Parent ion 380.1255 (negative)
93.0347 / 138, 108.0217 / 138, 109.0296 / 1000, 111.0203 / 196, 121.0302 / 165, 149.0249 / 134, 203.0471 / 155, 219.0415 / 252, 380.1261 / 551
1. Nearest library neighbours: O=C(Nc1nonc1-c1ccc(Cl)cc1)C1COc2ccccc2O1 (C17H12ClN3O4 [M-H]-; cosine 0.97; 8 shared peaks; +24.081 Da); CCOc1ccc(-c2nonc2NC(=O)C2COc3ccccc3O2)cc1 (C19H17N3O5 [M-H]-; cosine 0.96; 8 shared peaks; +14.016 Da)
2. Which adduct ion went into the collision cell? [M-H]-
3. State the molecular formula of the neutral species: C20H19N3O5
4. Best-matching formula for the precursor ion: C20H18N3O5-
5. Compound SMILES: CC(C)Oc1ccc(-c2nonc2NC(=O)C2COc3ccccc3O2)cc1
6. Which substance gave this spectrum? N-{4-[4-(propan-2-yloxy)phenyl]-1,2,5-oxadiazol-3-yl}-2,3-dihydro-1,4-benzodioxine-2-carboxamide
7. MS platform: Bruker timsTOF Pro 2
8. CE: 20/40/60 eV combined
9. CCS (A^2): 194.3
